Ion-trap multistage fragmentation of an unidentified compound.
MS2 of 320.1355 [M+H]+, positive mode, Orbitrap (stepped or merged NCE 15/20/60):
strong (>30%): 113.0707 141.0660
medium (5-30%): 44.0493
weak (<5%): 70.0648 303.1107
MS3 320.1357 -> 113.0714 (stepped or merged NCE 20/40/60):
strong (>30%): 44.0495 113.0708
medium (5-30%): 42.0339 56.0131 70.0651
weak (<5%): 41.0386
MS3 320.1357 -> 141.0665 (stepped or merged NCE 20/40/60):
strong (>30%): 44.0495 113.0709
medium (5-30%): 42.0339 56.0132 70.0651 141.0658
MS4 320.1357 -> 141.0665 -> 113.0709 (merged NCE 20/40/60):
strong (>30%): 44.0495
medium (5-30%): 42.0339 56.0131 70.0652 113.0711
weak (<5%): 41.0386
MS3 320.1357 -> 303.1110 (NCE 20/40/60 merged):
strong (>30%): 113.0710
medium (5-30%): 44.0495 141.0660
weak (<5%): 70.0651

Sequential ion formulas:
C14H18N5O4+ -(C9H9N3O3)-> C5H9N2O+
C14H18N5O4+ -(C8H9N3O2)-> C6H9N2O2+ -(CO)-> C5H9N2O+
C14H18N5O4+ -(H3N)-> C14H15N4O4+
What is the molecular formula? C14H17N5O4. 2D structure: NC(=O)NC(=O)c1cccc(NC(=O)CN2CCCNC2=O)c1.
